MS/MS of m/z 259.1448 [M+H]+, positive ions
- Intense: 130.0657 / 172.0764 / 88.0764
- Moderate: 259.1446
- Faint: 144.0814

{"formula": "C15H18N2O2", "neutral_losses": "C4H9NO (morpholine) to 172.0764", "diagnostic_ions": "130.0657 = indolylmethyl (quinolinium)", "smiles": "O=C(CCc1c[nH]c2ccccc12)N1CCOCC1", "instrument": "Bruker timsTOF Pro 2", "collision_energy": "20 eV", "ccs": "158.6"}
